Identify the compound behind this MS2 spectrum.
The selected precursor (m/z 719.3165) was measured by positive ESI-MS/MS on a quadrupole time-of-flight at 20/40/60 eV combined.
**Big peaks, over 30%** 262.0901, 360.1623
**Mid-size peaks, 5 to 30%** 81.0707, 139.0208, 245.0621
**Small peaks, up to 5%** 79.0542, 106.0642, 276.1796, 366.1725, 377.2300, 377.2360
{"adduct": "[2M+H]+", "neutral_mass": "359.1555", "precursor_ion": "C40H51N2O6S2+", "fragments": "360.1623 C20H26NO3S+; 262.0901 C14H16NO2S+; 139.0208 C7H7OS+; 81.0707 C6H9+", "formula": "C20H25NO3S", "rdbe": "9", "groups": "sulfone; alcohol; secondary amine; benzene ring", "smiles": "Cc1ccc(S(=O)(=O)c2ccc(CNC3CC(O)C3(C)C)cc2)cc1"}
